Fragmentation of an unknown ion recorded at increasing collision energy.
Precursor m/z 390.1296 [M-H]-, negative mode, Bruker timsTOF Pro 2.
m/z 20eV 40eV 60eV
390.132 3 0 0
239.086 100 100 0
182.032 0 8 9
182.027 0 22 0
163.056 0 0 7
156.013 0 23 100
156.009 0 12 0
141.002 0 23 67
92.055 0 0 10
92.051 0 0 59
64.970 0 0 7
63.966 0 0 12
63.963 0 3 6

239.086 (C11H15N2O2S-) rules the low-energy spectrum, and 156.013 (C6H6NO2S-) rules the high-energy one.
Assigned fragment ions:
239.086 C11H15N2O2S-; 182.027 C8H8NO2S-; 156.013 C6H6NO2S-; 141.002 C6H5O2S-; 92.051 C6H6N-
Which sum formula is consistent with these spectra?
C19H22FN3O3S
Q: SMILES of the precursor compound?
c1ccc(S(=O)(=O)N2CCCN(C(=O)NCc3cccc(F)c3)CC2)cc1
